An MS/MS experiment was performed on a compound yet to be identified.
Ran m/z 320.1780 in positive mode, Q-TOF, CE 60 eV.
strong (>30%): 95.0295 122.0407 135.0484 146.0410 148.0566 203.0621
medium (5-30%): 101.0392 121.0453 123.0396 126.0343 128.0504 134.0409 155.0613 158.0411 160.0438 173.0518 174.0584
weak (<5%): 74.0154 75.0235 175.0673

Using [M+H]+, the arithmetic 320.1780 - 1.0073 gives 319.1707 Da for M.
24 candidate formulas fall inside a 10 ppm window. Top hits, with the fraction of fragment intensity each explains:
C8H24F2N7O2P +3.2 ppm, 58%
C17H22FN3O2 +3.5 ppm, 97%
C10H19F2N9O +8.3 ppm, 60%
C22H22FN -9.1 ppm, 63%
C12H25N5O3S +9.1 ppm, 40%
C17H22FN3O2 accounts for m/z 203.0621 as C11H8FN2O+, something the runner-up C22H22FN cannot do.
Fragment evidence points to C17H22FN3O2; deviation +3.5 ppm, 8 rings plus double bonds.
Here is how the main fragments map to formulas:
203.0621 C11H8FN2O+, loss of C6H15NO
173.0518 C10H6FN2+, loss of C7H17NO2
160.0438 C9H5FN2+, loss of C8H18NO2
146.0410 C9H5FN+, loss of C8H18N2O2
95.0295 C6H4F+, loss of C11H19N3O2
ID: N(C(=O)c1nn(-c2ccc(F)cc2)cc1C)C(C)(CO)CCC  FORMULA: C17H22FN3O2
